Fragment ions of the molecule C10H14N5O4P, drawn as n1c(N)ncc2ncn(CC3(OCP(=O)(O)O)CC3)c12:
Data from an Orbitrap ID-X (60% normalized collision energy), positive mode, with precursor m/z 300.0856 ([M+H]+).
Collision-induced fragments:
|mass/charge|I(rel)|label|
|:---|:---|:---|
|43.0177|3||
|53.0384|6|C4H5+|
|64.9784|19|H2O2P+|
|71.0488|32|C4H7O+|
|94.0396|5||
|109.0506|14||
|112.9995|11|CH6O4P+|
|136.0615|100|C5H6N5+|
|137.0455|3||
